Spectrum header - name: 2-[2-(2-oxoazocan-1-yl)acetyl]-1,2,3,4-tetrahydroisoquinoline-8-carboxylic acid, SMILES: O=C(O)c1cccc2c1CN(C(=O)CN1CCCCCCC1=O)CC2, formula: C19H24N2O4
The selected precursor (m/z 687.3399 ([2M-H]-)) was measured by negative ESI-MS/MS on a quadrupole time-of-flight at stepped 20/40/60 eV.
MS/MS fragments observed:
343.167,100
299.176,17
166.087,5
CCS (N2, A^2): 255.2
